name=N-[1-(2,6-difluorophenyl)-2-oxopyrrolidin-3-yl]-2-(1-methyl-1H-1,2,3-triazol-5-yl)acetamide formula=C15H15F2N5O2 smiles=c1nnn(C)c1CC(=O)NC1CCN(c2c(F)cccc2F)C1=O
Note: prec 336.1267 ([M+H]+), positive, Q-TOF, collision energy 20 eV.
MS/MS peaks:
# Ion m/z;Rel. Int.;Ion
308.1215;1.000;
336.1275;0.538;C15H16F2N5O2+
139.0871;0.359;
196.0575;0.109;C10H8F2NO+
124.0514;0.082;
96.0451;0.067;
237.0842;0.065;C12H11F2N2O+
213.0841;0.039;C10H11F2N2O+
179.0820;0.034;
142.0469;0.027;C7H6F2N+
249.0846;0.025;
